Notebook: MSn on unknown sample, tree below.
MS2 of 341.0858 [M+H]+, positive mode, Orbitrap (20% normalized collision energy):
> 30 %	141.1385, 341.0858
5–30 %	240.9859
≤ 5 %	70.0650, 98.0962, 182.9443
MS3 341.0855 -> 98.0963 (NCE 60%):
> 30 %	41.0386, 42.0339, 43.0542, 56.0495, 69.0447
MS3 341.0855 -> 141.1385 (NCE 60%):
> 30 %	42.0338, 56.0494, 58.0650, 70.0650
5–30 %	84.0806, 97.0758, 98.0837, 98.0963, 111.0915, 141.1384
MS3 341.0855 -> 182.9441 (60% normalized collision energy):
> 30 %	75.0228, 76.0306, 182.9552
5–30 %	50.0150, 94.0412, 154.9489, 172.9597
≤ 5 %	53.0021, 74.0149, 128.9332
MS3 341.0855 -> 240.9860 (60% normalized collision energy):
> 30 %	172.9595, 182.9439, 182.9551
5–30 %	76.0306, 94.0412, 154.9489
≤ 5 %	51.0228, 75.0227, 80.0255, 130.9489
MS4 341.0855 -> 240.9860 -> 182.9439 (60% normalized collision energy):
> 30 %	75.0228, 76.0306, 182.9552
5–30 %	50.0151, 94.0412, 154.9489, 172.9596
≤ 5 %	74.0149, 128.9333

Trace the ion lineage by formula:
C15H22BrN2O2+ -(C9H10BrNO2)-> C6H12N+
C15H22BrN2O2+ -(C7H5BrO2)-> C8H17N2+
C15H22BrN2O2+ -(C8H18N2O)-> C7H4BrO+
C15H22BrN2O2+ -(C5H12N2)-> C10H10BrO2+ -(C3H6O)-> C7H4BrO+
{"formula": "C15H21BrN2O2", "name": "1-(4-methylpiperazin-1-yl)propan-2-yl 3-bromobenzoate", "smiles": "CC(CN1CCN(C)CC1)OC(=O)c1cccc(Br)c1"}
